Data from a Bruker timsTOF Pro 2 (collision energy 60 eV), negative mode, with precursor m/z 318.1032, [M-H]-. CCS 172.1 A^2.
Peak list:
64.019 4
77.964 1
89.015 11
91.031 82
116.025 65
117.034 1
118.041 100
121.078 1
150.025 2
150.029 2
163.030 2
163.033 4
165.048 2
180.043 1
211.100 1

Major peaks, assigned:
163.033 C8H7N2S-; 118.041 C6H4N3-; 116.025 C6H2N3-; 91.031 C5H3N2-; 89.015 C5HN2-
Suggest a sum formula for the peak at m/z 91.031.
C5H3N2-
The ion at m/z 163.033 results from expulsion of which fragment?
C6H9N3O2
So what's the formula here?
C14H17N5O2S
Hydrogen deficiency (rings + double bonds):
9
What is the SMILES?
CCc1nn(C)c(CC)c1S(=O)(=O)Nc1cc(C#N)ccn1
Assigned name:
N-(4-cyanopyridin-2-yl)-3,5-diethyl-1-methyl-1H-pyrazole-4-sulfonamide
